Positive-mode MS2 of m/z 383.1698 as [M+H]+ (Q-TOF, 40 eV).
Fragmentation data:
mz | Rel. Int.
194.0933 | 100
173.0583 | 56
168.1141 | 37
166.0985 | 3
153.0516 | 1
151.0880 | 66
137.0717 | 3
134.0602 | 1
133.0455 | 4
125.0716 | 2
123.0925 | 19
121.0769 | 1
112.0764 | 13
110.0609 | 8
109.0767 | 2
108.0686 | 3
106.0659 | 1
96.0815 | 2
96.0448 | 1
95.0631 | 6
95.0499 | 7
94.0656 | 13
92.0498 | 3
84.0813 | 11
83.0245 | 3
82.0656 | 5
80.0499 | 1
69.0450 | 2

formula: C18H21F3N4O2
smiles: Cc1noc(C2CCN(C(=O)NCc3ccc(C(F)(F)F)cc3C)CC2)n1
